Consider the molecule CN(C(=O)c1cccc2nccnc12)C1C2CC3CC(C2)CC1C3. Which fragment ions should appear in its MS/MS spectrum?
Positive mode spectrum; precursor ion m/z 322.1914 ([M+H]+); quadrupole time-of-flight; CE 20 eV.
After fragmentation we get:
135.1173 | 45 "C10H15+" / 157.0402 | 10 "C9H5N2O+" / 170.0720 | 2 "C10H8N3+" / 188.0821 | 100 "C10H10N3O+" / 322.1919 | 15 "C20H24N3O+"
